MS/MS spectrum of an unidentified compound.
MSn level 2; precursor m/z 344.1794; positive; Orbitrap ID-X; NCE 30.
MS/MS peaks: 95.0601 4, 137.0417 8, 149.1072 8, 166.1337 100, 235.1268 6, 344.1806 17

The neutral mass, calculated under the [M+H]+ assumption, is 344.1794 - 1.0073 = 343.1721 Da.
Q: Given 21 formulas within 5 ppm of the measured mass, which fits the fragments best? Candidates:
C19H25N3OS +0.8 ppm, 100%
C11H21N9O4 +1.4 ppm, 100%
C16H26FN3O2S -2.5 ppm, 100%
C16H23F2N3O3 +4.0 ppm, 100%
Product-ion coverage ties C19H25N3OS with C11H21N9O4; formula assigned as C19H25N3OS (+0.8 ppm, RDBE 9).
The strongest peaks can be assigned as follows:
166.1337 C9H16N3+, loss of C10H10OS
149.1072 C9H13N2+, loss of C10H13NOS
137.0417 C8H9S+, loss of C11H17N3O
95.0601 C5H7N2+, loss of C14H19NOS
Pieces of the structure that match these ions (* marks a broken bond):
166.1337 *N1CCCC(c2cnn(C)c2)C1
149.1072 *CCCC(C*)c1cnn(C)c1
137.0417 *Cc1ccc(SC)cc1
95.0601 *C(*)c1cnn(C)c1
Annotation: CSc1ccc(CCC(=O)N2CCCC(c3cnn(C)c3)C2)cc1, C19H25N3OS
